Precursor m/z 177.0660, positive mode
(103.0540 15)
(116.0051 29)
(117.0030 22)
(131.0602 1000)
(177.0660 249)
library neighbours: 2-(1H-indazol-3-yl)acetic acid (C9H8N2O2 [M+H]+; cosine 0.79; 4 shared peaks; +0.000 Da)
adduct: [M+H]+
candidate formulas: C9H8N2O2 (+0.8 ppm)
formula: C9H8N2O2
fragments: 131.0602 C8H7N2+
rdbe: 7
smiles: O=C(O)Cn1ncc2ccccc21
instrument: Orbitrap ID-X
collision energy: 20% (normalized)
